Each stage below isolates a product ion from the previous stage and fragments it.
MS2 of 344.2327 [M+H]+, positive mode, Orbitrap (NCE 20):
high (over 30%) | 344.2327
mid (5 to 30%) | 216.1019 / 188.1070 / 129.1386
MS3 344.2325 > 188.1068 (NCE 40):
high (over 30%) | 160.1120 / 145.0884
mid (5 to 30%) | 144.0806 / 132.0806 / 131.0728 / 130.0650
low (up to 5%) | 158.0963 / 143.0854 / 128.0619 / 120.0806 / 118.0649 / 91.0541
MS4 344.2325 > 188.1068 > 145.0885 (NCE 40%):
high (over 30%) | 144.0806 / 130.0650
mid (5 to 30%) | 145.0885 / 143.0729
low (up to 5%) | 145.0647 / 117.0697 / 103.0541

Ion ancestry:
C20H30N3O2+ -(C8H16N2O)-> C12H14NO+ -(C2H3O)-> C10H11N+
Formula: C20H29N3O2
Smiles: N1(CC(=O)N2CCN(CCC)CC2)C(=O)C(C)(C)c2cc(C)ccc21
Name: 3,3,5-TRIMETHYL-1-[2-OXO-2-(4-PROPYLPIPERAZIN-1-YL)ETHYL]-2,3-DIHYDRO-1H-INDOL-2-ONE
